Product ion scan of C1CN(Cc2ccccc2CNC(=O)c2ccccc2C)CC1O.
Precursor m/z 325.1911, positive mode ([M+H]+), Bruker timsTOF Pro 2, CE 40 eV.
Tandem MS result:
m=119.0501 h=100; m=91.0549 h=26; m=105.0708 h=8; m=190.1235 h=3
